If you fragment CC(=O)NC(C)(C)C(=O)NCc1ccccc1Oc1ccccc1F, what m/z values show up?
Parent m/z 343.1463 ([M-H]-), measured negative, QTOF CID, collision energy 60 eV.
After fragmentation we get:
>30%	111.026 [C6H4FO-]
5-30%	91.019 [C6H3O-] 93.035 101.073 [C4H9N2O-] 110.042 187.057 [C12H8FO-]
<5%	167.051 [C12H7O-]
